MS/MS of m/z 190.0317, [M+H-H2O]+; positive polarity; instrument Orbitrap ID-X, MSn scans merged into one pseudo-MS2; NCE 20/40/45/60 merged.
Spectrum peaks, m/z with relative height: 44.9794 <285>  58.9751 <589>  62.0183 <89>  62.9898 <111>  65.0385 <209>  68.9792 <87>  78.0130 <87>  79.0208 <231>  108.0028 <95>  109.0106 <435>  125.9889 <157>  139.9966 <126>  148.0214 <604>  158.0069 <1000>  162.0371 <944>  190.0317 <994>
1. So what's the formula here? C10H9NO2S
2. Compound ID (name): 3-(1,3-benzothiazol-2-yl)propanoic acid
3. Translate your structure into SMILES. C(=O)(O)CCc1nc2ccccc2s1
